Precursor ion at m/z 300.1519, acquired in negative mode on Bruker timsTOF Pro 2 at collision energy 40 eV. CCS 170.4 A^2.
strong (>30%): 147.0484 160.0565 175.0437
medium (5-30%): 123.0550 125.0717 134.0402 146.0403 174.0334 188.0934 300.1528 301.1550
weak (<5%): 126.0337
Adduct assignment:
[M-H]-
Neutral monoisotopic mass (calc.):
301.1590
Composition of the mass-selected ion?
C17H19FN3O-
Write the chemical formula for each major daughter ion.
175.0437 C10H6FNO-; 160.0565 C10H7FN-; 147.0484 C9H6FN-
Which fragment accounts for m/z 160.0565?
C10H7FN-
Single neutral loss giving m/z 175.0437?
C7H13N2
Assigned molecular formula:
C17H20FN3O
Total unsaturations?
9
Can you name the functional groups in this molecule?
amide; secondary amine; benzene ring; indole; pyrrolidine; aryl fluoride
Assigned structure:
O=C(Cc1c[nH]c2cc(F)ccc12)N(C1CC1)C1CCNC1
